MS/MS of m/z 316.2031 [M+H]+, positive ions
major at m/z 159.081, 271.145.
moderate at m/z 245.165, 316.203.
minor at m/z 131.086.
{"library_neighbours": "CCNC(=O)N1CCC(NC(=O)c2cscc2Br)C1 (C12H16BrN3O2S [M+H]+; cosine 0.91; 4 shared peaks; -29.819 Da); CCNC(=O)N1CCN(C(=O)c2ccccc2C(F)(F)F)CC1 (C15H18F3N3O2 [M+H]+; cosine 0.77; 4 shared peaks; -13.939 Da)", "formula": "C18H25N3O2", "fragments": "271.145 C16H19N2O2+, 245.165 C15H21N2O+, 159.081 C11H11O+", "groups": "amide; urea; benzene ring; pyrrolidine", "smiles": "CCNC(=O)N1CCC(NC(=O)c2ccc(C)c3c2CCC3)C1", "instrument": "Bruker timsTOF Pro 2", "collision_energy": "20 eV", "ccs": "181.8"}
